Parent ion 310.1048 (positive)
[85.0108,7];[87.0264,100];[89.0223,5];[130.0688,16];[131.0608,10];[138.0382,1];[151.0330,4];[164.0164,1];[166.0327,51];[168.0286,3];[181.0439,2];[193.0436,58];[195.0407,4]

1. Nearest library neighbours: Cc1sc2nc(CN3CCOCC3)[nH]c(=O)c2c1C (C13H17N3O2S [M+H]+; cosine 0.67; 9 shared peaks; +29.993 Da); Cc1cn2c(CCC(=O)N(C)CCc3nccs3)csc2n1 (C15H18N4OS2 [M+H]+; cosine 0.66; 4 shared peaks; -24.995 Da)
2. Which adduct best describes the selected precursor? [M+H]+
3. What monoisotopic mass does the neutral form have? 309.0970
4. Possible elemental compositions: C14H19N3OS2 (+1.8 ppm), C10H20Cl2F3N3 (-3.6 ppm), C9H11F4N7O (+4.5 ppm), C6H18ClF2N7OS (+8.1 ppm); 49 CHNOPSFCl formulas within 10 ppm
5. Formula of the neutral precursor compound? C14H19N3OS2
6. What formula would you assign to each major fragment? 193.0436 C9H9N2OS+, 151.0330 C7H7N2S+, 130.0688 C6H12NS+, 87.0264 C4H7S+, 85.0108 C4H5S+
7. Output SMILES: Cc1sc2nc(CN(C)C3CCSC3)[nH]c(=O)c2c1C
8. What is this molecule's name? 5,6-dimethyl-2-{[methyl(thiolan-3-yl)amino]methyl}-3H,4H-thieno[2,3-d]pyrimidin-4-one
9. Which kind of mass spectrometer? Bruker timsTOF Pro 2
10. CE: 40 eV
11. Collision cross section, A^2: 171.7
